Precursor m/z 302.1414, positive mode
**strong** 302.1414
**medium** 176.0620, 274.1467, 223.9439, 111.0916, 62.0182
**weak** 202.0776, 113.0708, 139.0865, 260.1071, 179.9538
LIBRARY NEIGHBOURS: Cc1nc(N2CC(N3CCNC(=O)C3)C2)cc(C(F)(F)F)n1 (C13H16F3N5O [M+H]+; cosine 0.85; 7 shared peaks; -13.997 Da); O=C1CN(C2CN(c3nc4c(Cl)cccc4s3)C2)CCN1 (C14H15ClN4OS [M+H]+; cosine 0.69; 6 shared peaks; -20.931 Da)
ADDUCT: [M+H]+
FORMULA: C15H16FN5O
PRECURSOR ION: C15H17FN5O+
FRAGMENTS: 274.1467 C14H17FN5+, 202.0776 C11H9FN3+, 176.0620 C9H7FN3+, 113.0708 C5H9N2O+, 111.0916 C6H11N2+
RDBE: 10
SMILES: O=C1CN(C2CN(c3ncnc4ccc(F)cc34)C2)CCN1
INSTRUMENT: Orbitrap ID-X
COLLISION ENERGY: 20% (normalized)
